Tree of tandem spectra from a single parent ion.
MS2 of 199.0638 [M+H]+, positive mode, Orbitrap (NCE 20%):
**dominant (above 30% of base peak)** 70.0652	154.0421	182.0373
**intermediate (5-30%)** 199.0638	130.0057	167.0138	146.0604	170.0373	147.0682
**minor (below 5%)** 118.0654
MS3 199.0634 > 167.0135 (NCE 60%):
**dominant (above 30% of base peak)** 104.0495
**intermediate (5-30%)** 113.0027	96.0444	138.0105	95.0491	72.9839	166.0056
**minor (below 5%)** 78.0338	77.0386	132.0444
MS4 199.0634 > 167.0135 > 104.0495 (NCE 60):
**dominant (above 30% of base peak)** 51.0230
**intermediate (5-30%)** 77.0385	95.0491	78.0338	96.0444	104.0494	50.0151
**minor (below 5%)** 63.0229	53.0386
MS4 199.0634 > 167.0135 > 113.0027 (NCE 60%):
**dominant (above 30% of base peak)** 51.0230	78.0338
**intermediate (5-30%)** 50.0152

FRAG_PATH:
C9H12ClN2O+ -(CH6N)-> C8H6ClNO+ -(CClO)-> C7H6N+
Question: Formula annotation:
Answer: C9H11ClN2O
Question: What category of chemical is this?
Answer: Organic oxygen compounds > Organooxygen compounds > Ethers
Question: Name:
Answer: Tebanicline
Question: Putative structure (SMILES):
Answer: O(CC1CCN1)c1ccc(Cl)nc1
